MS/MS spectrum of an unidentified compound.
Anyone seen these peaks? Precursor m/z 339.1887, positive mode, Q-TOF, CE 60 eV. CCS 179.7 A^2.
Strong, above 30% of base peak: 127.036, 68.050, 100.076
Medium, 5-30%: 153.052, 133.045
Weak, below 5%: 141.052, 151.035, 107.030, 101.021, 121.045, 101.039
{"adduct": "[M+H]+", "formula": "C18H24F2N2O2", "name": "(2R,4S)-N-{[1-(2,6-difluorophenyl)cyclopentyl]methyl}-4-methoxypyrrolidine-2-carboxamide", "smiles": "O=C(NCC1(c2c(F)cccc2F)CCCC1)C1CC(OC)CN1"}
